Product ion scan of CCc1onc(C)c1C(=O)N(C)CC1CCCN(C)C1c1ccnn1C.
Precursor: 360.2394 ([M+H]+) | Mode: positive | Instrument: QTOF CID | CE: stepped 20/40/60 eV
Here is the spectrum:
S >30%: 110.0972	138.0557	192.1501	329.1965	360.2391 | M 5-30%: 82.0292	135.0927
